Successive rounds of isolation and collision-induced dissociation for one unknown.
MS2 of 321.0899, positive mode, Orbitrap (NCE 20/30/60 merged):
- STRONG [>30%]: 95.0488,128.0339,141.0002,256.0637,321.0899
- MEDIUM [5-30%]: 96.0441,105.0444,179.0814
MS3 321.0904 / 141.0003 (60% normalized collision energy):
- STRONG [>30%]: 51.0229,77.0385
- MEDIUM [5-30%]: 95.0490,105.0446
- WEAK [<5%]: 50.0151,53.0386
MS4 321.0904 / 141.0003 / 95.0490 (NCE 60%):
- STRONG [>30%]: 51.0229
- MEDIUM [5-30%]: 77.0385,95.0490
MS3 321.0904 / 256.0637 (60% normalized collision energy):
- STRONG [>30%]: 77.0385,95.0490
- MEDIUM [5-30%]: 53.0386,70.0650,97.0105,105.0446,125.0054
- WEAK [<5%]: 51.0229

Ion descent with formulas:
C15H17N2O4S+, minus C9H12N2O2 gives C6H5O2S+
Name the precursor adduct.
[M+H]+
Based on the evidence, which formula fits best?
C15H16N2O4S
Best-matching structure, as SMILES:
O=C(c1cc(C)on1)N1CCC(S(=O)(=O)c2ccccc2)C1
